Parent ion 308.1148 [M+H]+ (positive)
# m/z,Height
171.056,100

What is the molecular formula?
C16H13N5O2
Annotated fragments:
171.056 C10H7N2O+
Structure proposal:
NC(=O)c1cccc(NC(=O)c2ccccc2-n2cccn2)n1
Name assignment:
6-[2-(1H-pyrazol-1-yl)benzamido]pyridine-2-carboxamide
Instrument:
Bruker timsTOF Pro 2
Collision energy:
20 eV
Collision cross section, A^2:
165.6
